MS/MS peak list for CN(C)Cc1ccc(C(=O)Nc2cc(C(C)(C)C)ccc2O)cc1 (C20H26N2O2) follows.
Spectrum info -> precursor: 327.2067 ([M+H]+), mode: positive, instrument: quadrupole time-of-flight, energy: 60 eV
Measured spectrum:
89.039 33 C7H5+
90.047 100 C7H6+
105.070 7 C8H9+
106.066 9 C7H8N+
116.050 7 C8H6N+
118.042 20 C8H6O+
119.086 19 C9H11+
121.089 16 C8H11N+
134.061 14 C8H8NO+
136.113 7 C9H14N+
147.081 5 C10H11O+
149.084 19 C9H11NO+
164.108 11 C10H14NO+
221.084 8
234.091 8 C16H12NO+
249.115 5 C17H15NO+
Collision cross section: 200.8
